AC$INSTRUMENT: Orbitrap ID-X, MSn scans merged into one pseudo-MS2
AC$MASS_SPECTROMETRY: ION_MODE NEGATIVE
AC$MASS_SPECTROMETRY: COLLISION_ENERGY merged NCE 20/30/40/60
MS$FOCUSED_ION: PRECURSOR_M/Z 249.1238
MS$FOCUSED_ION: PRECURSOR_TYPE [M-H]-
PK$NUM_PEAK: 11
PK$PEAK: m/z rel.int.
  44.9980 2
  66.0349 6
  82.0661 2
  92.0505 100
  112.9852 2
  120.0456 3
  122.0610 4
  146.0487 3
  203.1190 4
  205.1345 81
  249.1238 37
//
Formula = C13H18N2O3
Fragments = 205.1345 C12H17N2O-; 203.1190 C12H15N2O-; 146.0487 C8H6N2O-; 122.0610 C7H8NO-; 120.0456 C7H6NO-; 92.0505 C6H6N-; 66.0349 C4H4N-
Neutral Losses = CO2 (carbon dioxide) to 205.1345; CH2O2 (formic acid (or H2O + CO)) to 203.1190
Rdbe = 6
Smiles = Cc1cncc(C(=O)NC(CC(C)C)C(=O)O)c1
